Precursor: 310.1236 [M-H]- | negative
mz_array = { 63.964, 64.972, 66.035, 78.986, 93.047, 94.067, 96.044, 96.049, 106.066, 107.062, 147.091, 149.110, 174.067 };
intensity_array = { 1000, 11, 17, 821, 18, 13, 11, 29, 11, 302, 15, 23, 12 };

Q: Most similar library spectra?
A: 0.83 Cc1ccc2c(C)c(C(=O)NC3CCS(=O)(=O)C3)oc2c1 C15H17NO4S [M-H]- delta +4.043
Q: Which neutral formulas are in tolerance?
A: C22H17NO (-0.4 ppm), C14H21N3O3S (+1.7 ppm), C15H14FN7 (+4.5 ppm), C15H22NO4P (+7.2 ppm), C10H23ClN5O2P (+9.9 ppm); 35 CHNOPSFCl formulas within 10 ppm
Q: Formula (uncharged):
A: C14H21N3O3S
Q: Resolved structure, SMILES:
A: C1CC(NC(=O)c2cnn(CCC)c2C2CC2)CS1(=O)=O
Q: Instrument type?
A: Bruker timsTOF Pro 2
Q: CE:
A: 60 eV
Q: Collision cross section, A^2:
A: 177.8
